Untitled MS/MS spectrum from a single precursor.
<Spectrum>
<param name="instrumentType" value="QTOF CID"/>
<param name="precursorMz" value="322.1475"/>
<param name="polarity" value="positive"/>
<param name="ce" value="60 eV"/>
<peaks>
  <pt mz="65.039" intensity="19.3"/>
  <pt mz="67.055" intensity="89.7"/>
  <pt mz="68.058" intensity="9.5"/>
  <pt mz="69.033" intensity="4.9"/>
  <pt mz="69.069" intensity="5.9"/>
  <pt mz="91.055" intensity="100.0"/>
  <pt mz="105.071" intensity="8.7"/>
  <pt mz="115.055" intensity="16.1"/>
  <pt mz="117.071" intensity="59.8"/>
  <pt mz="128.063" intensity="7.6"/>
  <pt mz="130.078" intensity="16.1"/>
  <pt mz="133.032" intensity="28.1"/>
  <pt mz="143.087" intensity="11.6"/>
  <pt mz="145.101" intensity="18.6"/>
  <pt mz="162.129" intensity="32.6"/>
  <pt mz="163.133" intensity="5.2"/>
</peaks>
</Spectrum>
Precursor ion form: [M+H]+
Monoisotopic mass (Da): 321.1399
Elemental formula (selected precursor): C17H24NO3S+
Q: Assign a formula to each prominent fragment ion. 117.071 C9H9+, 91.055 C7H7+, 67.055 C5H7+
Looking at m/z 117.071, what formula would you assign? C9H9+
To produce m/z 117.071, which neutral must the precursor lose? C8H15NO3S
Hallmark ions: 91.055 = benzyl/tropylium
State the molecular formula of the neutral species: C17H23NO3S
In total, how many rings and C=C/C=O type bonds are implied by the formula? 7
Structural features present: amide, benzene ring, pyrrolidine
Candidate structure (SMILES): O=C(C1CCS(=O)(=O)CC1)N1CCC(Cc2ccccc2)C1
